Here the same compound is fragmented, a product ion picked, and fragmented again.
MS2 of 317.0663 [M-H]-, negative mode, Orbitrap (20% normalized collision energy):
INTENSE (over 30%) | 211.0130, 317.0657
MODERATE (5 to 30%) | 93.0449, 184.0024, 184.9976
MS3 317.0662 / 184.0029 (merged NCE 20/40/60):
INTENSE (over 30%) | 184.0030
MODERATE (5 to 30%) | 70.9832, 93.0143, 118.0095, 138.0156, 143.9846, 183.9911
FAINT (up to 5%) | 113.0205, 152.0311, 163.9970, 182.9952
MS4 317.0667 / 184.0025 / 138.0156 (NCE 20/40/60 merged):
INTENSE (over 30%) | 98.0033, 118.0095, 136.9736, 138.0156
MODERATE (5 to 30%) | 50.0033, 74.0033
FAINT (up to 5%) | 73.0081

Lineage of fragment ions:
C15H11F2N4S-, minus C7H7N3 gives C8H4F2NS-, minus CH2S gives C7H2F2N-
Anyone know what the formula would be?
C15H12F2N4S
Molecular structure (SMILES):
Fc1cc(F)c2nc(NC3CN(c4ccccn4)C3)sc2c1
